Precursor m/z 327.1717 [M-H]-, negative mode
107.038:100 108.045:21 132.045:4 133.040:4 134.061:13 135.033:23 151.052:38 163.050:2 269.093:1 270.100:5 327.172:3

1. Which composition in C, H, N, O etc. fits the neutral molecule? C19H24N2O3
2. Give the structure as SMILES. CCC(C)Oc1cc(C)ccc1CNC(=O)c1c[nH]c(C)cc1=O
3. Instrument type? Bruker timsTOF Pro 2
4. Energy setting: 40 eV
5. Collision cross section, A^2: 186.5
